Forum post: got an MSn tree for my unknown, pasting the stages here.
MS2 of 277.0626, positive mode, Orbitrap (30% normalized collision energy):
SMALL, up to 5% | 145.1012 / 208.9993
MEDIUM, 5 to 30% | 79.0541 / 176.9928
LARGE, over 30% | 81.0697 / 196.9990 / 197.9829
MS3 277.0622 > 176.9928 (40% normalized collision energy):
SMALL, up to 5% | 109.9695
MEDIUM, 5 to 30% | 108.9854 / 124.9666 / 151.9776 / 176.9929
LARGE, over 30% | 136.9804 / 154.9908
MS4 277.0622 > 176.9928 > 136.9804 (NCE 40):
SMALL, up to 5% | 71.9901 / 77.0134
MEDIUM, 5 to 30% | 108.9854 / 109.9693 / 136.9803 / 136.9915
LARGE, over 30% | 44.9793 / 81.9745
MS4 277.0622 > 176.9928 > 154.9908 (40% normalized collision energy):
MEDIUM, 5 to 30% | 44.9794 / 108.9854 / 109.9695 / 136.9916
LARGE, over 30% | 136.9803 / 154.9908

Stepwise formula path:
C11H12F3N2OS+ -(C6H9F)-> C5H3F2N2OS+ -(F2H2)-> C5HN2OS+
How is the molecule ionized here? [M+H-H2O]+
Molecular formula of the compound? C11H13F3N2O2S
Give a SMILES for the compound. O=C(NCC1(O)CCCC1)c1ncsc1C(F)(F)F
